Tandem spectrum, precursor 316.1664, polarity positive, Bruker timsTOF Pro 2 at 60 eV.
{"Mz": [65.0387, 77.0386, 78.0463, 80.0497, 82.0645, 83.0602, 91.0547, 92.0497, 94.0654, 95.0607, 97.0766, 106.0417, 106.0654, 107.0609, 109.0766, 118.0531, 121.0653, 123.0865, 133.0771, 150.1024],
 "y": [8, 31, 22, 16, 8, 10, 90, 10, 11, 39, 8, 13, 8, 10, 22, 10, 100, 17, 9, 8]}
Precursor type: [M+H]+. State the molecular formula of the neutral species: C17H21N3O3. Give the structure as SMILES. C1(c2cnn(C)c2)OCCC1NC(=O)Cc1cccc(OC)c1. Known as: 2-(3-methoxyphenyl)-N-[(2R,3S)-2-(1-methyl-1H-pyrazol-4-yl)oxolan-3-yl]acetamide.
